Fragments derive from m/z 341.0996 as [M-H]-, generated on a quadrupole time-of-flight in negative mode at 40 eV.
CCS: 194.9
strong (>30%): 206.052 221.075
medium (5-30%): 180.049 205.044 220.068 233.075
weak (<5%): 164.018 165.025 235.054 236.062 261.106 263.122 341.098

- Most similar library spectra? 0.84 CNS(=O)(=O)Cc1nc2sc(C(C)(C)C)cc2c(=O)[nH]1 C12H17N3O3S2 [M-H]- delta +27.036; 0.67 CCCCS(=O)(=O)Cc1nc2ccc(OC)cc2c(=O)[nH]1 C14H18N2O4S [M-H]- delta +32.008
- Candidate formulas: C15H22N2O3S2 (-0.9 ppm), C16H15FN6S (+1.7 ppm), C12H24Cl2N4OS (+6.1 ppm), C11H24ClN4O2PS (+6.6 ppm), C26H14O (+7.0 ppm); 85 CHNOPSFCl formulas within 10 ppm
- what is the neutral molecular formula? C15H22N2O3S2
- 2D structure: CCCCS(=O)(=O)Cc1nc2sc(C(C)(C)C)cc2c(=O)[nH]1
